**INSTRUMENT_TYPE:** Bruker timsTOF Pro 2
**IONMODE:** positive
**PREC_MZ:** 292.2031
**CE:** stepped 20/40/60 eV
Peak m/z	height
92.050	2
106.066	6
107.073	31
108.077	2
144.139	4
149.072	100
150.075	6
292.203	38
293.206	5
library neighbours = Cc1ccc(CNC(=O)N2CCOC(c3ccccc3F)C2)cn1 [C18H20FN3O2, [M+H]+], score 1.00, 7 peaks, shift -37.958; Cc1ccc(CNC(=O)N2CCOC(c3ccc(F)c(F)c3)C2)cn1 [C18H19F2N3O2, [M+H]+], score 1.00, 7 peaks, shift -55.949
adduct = [M+H]+
formula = C16H25N3O2
groups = urea, pyridine, morpholine
smiles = Cc1ccc(CNC(=O)N2CCOCC2CC(C)C)cn1
name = 3-(2-methylpropyl)-N-[(6-methylpyridin-3-yl)methyl]morpholine-4-carboxamide
